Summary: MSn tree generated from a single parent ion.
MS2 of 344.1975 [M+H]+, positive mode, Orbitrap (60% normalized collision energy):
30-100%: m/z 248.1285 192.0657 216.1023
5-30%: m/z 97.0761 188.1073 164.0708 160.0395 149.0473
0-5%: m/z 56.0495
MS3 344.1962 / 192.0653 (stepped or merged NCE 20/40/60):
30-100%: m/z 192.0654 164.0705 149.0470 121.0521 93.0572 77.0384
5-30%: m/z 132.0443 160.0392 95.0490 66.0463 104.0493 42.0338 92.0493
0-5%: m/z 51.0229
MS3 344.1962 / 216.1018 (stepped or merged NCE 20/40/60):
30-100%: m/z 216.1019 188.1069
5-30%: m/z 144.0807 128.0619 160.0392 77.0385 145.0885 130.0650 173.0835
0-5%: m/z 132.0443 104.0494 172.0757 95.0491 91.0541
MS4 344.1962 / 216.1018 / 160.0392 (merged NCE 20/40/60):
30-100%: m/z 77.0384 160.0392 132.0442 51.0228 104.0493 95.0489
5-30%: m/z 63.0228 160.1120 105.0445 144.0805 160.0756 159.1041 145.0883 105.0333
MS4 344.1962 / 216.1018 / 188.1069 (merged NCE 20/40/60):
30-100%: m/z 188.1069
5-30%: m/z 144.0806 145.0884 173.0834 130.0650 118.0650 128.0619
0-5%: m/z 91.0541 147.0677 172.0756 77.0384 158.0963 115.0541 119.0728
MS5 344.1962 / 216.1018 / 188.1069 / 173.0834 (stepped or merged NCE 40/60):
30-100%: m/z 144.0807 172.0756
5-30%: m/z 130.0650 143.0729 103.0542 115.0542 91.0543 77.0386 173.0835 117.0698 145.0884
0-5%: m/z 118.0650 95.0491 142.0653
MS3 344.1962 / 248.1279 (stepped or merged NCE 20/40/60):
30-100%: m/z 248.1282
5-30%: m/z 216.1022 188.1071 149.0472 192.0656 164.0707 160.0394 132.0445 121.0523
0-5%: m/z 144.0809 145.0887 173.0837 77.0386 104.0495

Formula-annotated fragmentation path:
C19H26N3O3+, minus C9H16N2 gives C10H10NO3+
C19H26N3O3+, minus C6H12N2O gives C13H14NO2+, minus C4H8 gives C9H6NO2+
C19H26N3O3+, minus C6H12N2O gives C13H14NO2+, minus CO gives C12H14NO+, minus CH3 gives C11H11NO+
C19H26N3O3+, minus C5H8N2 gives C14H18NO3+
- Formula: C19H25N3O3
- Output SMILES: COC(=O)C1=C(C)NC2=C(C(=O)CC(C)(C)C2)C1c1cnn(C)c1C
